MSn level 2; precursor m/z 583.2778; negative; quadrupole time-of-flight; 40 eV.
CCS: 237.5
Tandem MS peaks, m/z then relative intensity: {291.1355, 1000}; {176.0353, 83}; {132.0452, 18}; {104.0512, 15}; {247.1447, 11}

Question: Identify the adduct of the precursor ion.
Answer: [2M-H]-
Question: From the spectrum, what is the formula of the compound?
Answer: C15H20N2O4
Question: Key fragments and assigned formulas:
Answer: 291.1355 C15H19N2O4-; 176.0353 C9H6NO3-
Question: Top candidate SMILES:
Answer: C(=O)(NCc1cccc(C(=O)O)c1)N1CC(C)CC(O)C1
